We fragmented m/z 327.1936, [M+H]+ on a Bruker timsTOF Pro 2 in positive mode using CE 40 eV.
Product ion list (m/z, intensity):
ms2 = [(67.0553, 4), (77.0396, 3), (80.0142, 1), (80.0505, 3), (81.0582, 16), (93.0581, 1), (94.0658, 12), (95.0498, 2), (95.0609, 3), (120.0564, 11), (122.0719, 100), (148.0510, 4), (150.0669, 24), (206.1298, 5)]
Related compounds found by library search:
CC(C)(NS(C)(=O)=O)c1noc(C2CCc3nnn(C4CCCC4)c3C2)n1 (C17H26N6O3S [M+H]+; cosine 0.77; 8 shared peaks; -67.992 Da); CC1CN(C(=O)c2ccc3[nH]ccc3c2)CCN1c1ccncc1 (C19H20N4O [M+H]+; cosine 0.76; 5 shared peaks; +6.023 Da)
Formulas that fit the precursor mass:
C14H31O6P (+1.5 ppm), C9H24ClFN10 (+1.6 ppm), C17H22N6O (+2.5 ppm), C13H27FN2O6 (+3.1 ppm); 33 CHNOPSFCl formulas within 10 ppm
Which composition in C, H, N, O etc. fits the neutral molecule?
C17H22N6O
What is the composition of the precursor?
C17H23N6O+
Structure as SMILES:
CC(C)Cn1nnc2c1CC(c1nc(-c3ccn(C)c3)no1)CC2
